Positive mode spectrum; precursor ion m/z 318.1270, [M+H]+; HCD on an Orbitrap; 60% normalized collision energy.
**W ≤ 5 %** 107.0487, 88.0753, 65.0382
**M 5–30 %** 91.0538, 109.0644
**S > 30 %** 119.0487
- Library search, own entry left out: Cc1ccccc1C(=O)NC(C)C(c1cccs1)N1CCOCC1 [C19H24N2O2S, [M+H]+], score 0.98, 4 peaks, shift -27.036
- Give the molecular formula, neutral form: C16H19N3O2S
- Structural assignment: Cc1cccc(C(=O)Nc2ncc(CN3CCOCC3)s2)c1
